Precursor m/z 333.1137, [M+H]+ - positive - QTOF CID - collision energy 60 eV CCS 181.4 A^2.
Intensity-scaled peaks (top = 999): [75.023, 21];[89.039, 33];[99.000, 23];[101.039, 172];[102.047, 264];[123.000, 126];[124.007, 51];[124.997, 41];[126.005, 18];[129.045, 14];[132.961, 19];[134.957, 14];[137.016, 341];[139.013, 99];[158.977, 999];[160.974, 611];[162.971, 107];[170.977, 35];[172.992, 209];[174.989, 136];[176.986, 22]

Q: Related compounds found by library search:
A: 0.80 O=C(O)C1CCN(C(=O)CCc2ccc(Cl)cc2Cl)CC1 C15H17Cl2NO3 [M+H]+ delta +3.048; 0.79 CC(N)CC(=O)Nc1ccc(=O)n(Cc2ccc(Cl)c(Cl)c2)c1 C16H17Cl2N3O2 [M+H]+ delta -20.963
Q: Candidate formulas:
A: C11H23ClFN2O4P (-1.1 ppm), C12H25ClO6S (+1.2 ppm), C12H23Cl2FN2O3 (-1.7 ppm), C15H22Cl2N2O2 (+1.8 ppm), C11H20ClF3N4S (+4.5 ppm); 82 CHNOPSFCl formulas within 10 ppm
Q: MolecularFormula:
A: C15H22Cl2N2O2
Q: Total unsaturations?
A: 5
Q: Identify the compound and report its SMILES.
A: CCC(CC)(C(=O)NCC(O)CN)c1ccc(Cl)c(Cl)c1
